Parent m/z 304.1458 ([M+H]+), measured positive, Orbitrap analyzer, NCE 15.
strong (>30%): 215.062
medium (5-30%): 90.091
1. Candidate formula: C18H22ClNO
2. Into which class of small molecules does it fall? Diphenylmethanes
3. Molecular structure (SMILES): CN(C)CCOC(C)(c1ccccc1)c1ccc(Cl)cc1
4. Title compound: Chlorphenoxamine
